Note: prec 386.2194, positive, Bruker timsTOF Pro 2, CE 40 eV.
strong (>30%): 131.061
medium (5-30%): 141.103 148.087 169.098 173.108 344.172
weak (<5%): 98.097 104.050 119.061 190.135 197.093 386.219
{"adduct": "[M+H]+", "neutral_mass": "385.2114", "formula": "C20H27N5O3", "smiles": "CCC1(CC)NC(=O)N(CC(=O)NCc2nc3ccccc3n2C(C)C)C1=O"}
